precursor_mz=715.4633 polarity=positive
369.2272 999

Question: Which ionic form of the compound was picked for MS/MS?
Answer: [2M+Na]+
Question: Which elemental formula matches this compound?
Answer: C19H30N4O2
Question: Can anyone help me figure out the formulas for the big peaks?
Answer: 369.2272 C19H30N4NaO2+
Question: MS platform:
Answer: Bruker timsTOF Pro 2
Question: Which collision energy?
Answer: stepped 20/40/60 eV
Question: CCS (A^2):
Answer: 281.6
